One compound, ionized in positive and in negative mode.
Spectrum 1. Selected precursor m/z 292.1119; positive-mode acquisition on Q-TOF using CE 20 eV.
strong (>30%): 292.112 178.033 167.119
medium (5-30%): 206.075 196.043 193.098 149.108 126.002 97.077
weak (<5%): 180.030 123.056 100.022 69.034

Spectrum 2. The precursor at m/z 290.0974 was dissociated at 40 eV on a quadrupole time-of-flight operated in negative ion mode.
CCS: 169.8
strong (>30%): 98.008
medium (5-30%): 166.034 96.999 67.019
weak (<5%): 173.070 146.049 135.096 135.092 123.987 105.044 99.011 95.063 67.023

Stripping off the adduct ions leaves 291.1046 from 292.1119 as [M+H]+; 291.1047 from 290.0974 as [M-H]-.
{"formula": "C14H17N3O2S", "fragments": "from the [M+H]+ precursor, 196.043 C9H10NO2S+, 178.033 C9H8NOS+, 167.119 C9H15N2O+, 126.002 C5H4NOS+, 97.077 C5H9N2+", "smiles": "Cc1c(C2OCCC2C(=O)Nc2ccsc2)cnn1C"}
